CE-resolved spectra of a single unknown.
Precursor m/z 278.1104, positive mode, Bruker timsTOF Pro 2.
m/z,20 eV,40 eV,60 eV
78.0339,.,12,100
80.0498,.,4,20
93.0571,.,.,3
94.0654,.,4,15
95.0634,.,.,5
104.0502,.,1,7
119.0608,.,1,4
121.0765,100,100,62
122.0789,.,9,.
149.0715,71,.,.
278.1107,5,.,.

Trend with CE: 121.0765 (C7H9N2+) dominant early, 78.0339 (C5H4N+) dominant late.
1. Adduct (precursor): [M+H]+
2. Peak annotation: 149.0715 C8H9N2O+; 121.0765 C7H9N2+; 80.0498 C5H6N+; 78.0339 C5H4N+
3. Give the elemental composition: C14H13F2N3O
4. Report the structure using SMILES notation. CN(CC(=O)Nc1cc(F)cc(F)c1)c1ccccn1
5. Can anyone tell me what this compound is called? N-(3,5-difluorophenyl)-2-[methyl(pyridin-2-yl)amino]acetamide
